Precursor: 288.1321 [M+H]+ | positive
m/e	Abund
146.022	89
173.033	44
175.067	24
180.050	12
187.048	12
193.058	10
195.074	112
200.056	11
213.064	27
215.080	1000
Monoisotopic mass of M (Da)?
287.1245
Neutral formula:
C13H16F3N3O
Structure, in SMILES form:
CN(C)C(=O)C1CCCN1c1cccc(C(F)(F)F)n1
Identify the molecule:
N,N-dimethyl-1-[6-(trifluoromethyl)pyridin-2-yl]pyrrolidine-2-carboxamide
Instrument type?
Bruker timsTOF Pro 2
Collision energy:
40 eV
CCS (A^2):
154.9
